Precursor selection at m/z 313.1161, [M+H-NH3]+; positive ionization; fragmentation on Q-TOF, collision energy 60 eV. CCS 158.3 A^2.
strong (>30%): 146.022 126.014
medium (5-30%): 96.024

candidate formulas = C15H18F3N3O2 (+0.8 ppm), C11H28N3O2PS2 (-2.1 ppm), C13H26ClFNO3P (+9.4 ppm); 48 CHNOPSFCl formulas within 10 ppm
formula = C15H18F3N3O2
smiles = NC(=O)CC1CCCN(C(=O)c2ncccc2C(F)(F)F)CC1
